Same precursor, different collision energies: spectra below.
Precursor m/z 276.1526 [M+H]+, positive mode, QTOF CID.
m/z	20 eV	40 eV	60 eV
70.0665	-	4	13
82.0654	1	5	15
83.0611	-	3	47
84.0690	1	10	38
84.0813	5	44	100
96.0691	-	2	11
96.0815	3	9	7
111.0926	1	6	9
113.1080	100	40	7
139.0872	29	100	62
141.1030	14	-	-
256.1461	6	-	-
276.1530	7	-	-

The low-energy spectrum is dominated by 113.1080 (C6H13N2+), the high-energy spectrum by 84.0813 (C5H10N+).
{"fragments": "141.1030 C7H13N2O+; 113.1080 C6H13N2+; 96.0691 C5H8N2+; 84.0813 C5H10N+; 84.0690 C4H8N2+; 83.0611 C4H7N2+; 82.0654 C5H8N+; 70.0665 C4H8N+", "formula": "C12H19F2N3O2", "smiles": "CC(F)(F)CCNC(=O)N1CCN(C2CC2)C(=O)C1", "name": "4-cyclopropyl-N-(3,3-difluorobutyl)-3-oxopiperazine-1-carboxamide"}
